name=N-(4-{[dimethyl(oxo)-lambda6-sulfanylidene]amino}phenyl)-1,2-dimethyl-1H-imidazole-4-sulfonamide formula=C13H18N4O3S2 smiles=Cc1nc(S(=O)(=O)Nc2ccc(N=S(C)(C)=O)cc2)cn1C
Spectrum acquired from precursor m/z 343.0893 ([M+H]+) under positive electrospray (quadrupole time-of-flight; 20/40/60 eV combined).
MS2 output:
m/z 79.043 | rel 7 | annotation C5H5N+ / m/z 105.046 | rel 12 / m/z 106.053 | rel 60 / m/z 121.077 | rel 12 / m/z 154.020 | rel 10 / m/z 160.088 | rel 5 / m/z 169.044 | rel 8 | annotation C7H9N2OS+ / m/z 183.060 | rel 2 | annotation C8H11N2OS+ / m/z 184.068 | rel 100 | annotation C8H12N2OS+ / m/z 265.077 | rel 4
